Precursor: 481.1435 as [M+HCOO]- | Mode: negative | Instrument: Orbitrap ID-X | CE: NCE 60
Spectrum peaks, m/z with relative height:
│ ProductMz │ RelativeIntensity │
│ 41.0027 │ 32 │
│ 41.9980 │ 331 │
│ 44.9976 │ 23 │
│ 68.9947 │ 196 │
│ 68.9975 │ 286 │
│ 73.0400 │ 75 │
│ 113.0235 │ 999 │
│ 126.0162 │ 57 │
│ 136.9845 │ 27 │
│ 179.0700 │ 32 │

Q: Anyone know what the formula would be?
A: C18H23F3N2O7
Q: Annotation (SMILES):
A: FC(F)(F)C1(O)C(C(=O)OCC)C(c2cc(OC)c(OC)c(OC)c2)NC(=O)N1C
Q: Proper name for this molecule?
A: ethyl 6-hydroxy-1-methyl-2-oxo-6-(trifluoromethyl)-4-(3,4,5-trimethoxyphenyl)hexahydro-5-pyrimidinecarboxylate
